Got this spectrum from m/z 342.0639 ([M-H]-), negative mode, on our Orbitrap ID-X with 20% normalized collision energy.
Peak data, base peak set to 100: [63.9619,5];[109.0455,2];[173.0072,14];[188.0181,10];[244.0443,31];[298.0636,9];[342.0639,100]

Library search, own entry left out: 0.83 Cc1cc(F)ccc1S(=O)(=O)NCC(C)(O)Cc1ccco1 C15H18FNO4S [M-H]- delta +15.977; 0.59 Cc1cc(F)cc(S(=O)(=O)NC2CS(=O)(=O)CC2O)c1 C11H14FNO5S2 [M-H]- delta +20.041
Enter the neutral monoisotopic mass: 343.0712
Formulas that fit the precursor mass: C15H18FNO3S2 (-0.1 ppm), C15H10FN5O4 (-1.5 ppm), C12H10N9O2P (+4.9 ppm), C9H15ClFN5O6 (+4.9 ppm); 46 CHNOPSFCl formulas within 5 ppm
Formula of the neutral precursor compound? C15H18FNO3S2
Major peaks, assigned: 63.9619 O2S-
Deduced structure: CC(O)(CNS(=O)(=O)Cc1cccc(F)c1)Cc1ccsc1
